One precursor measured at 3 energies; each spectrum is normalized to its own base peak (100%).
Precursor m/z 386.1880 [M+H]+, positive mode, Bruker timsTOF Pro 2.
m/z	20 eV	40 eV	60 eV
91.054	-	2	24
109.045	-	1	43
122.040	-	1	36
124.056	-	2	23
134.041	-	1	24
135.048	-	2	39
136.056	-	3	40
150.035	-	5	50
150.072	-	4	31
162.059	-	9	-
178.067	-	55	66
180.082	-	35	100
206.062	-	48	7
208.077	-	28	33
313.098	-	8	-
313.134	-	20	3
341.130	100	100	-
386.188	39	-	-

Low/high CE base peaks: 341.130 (C19H18FN2O3+) / 180.082 (C10H11FNO+).
{"fragments": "341.130 C19H18FN2O3+; 313.134 C18H18FN2O2+; 208.077 C11H11FNO2+; 206.062 C11H9FNO2+; 180.082 C10H11FNO+; 178.067 C10H9FNO+; 150.072 C9H9FN+; 150.035 C8H5FNO+", "formula": "C21H24FN3O3", "smiles": "CCNC(=O)c1ccc(C)c(NC(=O)c2cc(F)cc(N3CCOCC3)c2)c1"}
